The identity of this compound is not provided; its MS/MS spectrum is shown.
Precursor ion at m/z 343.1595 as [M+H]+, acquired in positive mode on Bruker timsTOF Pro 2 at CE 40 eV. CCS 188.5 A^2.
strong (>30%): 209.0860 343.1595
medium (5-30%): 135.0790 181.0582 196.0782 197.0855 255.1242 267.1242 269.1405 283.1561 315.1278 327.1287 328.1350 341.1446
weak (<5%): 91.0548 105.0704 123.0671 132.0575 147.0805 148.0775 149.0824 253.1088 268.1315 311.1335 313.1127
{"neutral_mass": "342.1514", "precursor_ion": "C18H23N4OS+", "fragments": "315.1278 C16H19N4OS+; 283.1561 C16H19N4O+; 269.1405 C15H17N4O+; 209.0860 C9H13N4S+; 135.0790 C9H11O+", "neutral_losses": "C2H4 (ethylene) to 315.1278", "formula": "C18H22N4OS", "rdbe": "10", "groups": "methoxy; aniline nitrogen; thioether; benzene ring; pyrimidine", "smiles": "COc1cccc2c1CCN(c1cc(N3CCSCC3)ncn1)C2"}
